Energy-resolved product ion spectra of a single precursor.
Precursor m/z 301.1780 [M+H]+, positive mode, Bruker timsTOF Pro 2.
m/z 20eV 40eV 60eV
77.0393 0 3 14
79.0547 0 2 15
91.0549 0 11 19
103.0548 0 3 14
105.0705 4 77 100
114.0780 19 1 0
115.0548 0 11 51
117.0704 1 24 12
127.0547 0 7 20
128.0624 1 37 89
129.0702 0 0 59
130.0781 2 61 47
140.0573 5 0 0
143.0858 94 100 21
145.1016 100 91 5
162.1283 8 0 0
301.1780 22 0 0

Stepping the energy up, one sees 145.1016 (C11H13+) lose its lead to 105.0705 (C8H9+).
Fragments	145.1016 C11H13+; 143.0858 C11H11+; 130.0781 C10H10+; 129.0702 C10H9+; 128.0624 C10H8+; 127.0547 C10H7+; 117.0704 C9H9+; 115.0548 C9H7+
Formula	C15H20N6O
Smiles	Cc1ccc(CC2CN(C(=O)NCc3nnn(C)n3)C2)cc1
